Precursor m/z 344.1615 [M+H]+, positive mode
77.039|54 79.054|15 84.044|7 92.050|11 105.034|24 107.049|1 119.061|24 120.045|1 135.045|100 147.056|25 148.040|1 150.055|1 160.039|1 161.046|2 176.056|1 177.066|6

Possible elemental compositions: C9H23FN7O4P (+2.6 ppm), C18H21N3O4 (+3.0 ppm), C13H27FNO6P (-5.2 ppm); 50 CHNOPSFCl formulas within 10 ppm
Proposed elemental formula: C18H21N3O4
PRECURSOR_FORMULA: C18H22N3O4+
Double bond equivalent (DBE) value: 10
Structure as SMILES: CC(C)CN1CC(c2nc(Cc3ccc4c(c3)OCO4)no2)CC1=O
Which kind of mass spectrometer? Bruker timsTOF Pro 2
Which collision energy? 60 eV
Collision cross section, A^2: 180.1
